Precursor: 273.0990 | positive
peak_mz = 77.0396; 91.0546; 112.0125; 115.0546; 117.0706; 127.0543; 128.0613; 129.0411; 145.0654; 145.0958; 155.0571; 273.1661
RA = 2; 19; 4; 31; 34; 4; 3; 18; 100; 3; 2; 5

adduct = [M+H]+
formula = C13H12N4O3
diagnostic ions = 77.0396 = phenyl
smiles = c1cccc2cc(C(C)NC(=O)c3nc(=O)[nH][nH]3)oc12
instrument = Bruker timsTOF Pro 2
collision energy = 20/40/60 eV combined
